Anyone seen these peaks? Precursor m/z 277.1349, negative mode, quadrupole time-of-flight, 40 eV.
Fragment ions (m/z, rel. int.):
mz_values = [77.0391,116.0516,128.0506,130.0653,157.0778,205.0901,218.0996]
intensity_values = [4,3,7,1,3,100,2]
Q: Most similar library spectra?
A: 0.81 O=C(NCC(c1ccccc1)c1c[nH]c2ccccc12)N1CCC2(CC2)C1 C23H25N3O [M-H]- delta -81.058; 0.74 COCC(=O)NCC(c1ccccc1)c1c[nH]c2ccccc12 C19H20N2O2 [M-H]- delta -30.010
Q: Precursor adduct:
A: [M-H]-
Q: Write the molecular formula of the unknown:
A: C18H18N2O
Q: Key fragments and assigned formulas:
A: 205.0901 C15H11N-, 157.0778 C10H9N2-, 128.0506 C9H6N-, 116.0516 C8H6N-, 77.0391 C6H5-
Q: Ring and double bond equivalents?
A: 11
Q: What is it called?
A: N-[2-(1H-indol-3-yl)-2-phenylethyl]acetamide
Q: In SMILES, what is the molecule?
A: CC(=O)NCC(c1ccccc1)c1c[nH]c2ccccc12
